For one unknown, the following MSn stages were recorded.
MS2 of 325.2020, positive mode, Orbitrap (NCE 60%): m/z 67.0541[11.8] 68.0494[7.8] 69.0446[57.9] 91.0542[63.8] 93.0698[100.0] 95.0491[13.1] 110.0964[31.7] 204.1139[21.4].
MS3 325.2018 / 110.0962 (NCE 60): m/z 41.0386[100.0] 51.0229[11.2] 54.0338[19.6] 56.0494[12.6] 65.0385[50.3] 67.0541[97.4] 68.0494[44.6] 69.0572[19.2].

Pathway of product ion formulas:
C19H25N4O+, minus C12H13N3O gives C7H12N+
ADDUCT	[M+H]+
FORMULA	C19H24N4O
SMILES	Cc1ccc(NC(=O)N2C3CCC2CC(n2cccn2)C3)cc1C
